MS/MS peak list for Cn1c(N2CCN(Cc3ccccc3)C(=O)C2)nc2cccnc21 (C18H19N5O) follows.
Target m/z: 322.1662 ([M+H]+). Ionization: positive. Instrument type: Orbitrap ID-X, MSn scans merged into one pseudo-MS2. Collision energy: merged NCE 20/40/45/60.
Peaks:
above 30% of base peak: 65.038, 91.054 [C7H7+], 322.166 [C18H20N5O+]
5-30%: 134.096 [C9H12N+], 161.082 [C8H9N4+], 175.098 [C9H11N4+]
below 5%: 51.023, 63.023, 120.056 [C6H6N3+], 134.071 [C7H8N3+], 189.077 [C9H9N4O+]
